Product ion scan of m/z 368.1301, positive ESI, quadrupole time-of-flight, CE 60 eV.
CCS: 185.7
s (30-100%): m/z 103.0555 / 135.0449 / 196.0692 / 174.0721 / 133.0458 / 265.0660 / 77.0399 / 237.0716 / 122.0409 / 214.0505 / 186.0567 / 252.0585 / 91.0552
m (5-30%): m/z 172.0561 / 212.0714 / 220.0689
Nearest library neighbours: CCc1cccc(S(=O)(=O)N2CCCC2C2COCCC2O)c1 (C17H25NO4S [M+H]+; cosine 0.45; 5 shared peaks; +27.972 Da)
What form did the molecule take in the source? [M+H]+
Give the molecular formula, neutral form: C21H18FNO4
Elemental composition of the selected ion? C21H19FNO4+
Annotated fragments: 265.0660 C17H10FO2+, 237.0716 C16H10FO+, 133.0458 C9H6F+
Can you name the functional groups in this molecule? lactam; methoxy; benzene ring; aryl fluoride
Please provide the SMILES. c1cc(F)ccc1C1c2c(oc3ccc(C)cc3c2=O)C(=O)N1CCOC
